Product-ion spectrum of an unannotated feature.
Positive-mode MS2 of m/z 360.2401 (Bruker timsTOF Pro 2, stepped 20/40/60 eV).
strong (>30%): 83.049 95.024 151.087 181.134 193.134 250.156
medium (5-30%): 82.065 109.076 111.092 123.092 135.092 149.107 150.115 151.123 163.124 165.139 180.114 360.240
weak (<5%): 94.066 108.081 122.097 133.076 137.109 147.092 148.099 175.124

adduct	[M+H]+
formula	C19H29N5O2
smiles	Cc1nn(C)c(C)c1C1OCCC1CNC(=O)c1cnn(CC(C)C)c1
